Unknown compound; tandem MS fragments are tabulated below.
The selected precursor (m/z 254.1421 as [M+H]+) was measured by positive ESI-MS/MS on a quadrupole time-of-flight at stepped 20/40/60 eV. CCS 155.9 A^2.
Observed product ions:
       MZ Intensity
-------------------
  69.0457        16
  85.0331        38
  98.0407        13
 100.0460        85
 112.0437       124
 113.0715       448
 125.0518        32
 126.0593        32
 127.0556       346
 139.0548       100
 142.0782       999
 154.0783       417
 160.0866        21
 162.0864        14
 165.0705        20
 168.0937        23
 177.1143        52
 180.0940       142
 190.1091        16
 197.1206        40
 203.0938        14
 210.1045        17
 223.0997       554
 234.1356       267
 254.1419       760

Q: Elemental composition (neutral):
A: C11H16FN5O
Q: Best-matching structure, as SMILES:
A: CCc1ncnc(N2CC(NC(=O)NC)C2)c1F
Q: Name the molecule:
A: 1-[1-(6-ethyl-5-fluoropyrimidin-4-yl)azetidin-3-yl]-3-methylurea
